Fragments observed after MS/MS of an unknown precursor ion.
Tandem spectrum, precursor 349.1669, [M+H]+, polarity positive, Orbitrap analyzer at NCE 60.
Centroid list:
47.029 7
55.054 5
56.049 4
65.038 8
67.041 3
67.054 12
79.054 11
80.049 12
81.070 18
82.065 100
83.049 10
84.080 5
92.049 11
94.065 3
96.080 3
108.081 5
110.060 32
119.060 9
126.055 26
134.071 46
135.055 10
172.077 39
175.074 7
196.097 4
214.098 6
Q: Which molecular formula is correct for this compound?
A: C17H21FN4O3
Q: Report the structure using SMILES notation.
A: C1CN(C(=O)OCCF)CCC1Cc1nc(-c2cccc(C)n2)no1
